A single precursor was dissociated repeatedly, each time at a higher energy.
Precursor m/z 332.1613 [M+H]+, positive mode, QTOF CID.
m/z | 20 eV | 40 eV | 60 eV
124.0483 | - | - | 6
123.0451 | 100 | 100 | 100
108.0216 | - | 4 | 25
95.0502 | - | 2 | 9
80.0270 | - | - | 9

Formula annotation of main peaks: 123.0451 C7H7O2+
Neutral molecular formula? C17H21N3O4
Propose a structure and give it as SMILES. CCc1occc1C(=O)N1CCOC(C)C1c1nc(C2CC2)no1
